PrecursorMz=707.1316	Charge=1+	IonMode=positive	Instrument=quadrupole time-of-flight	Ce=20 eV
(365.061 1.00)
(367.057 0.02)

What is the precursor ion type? [2M+Na]+
Which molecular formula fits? C14H18N2O4S2
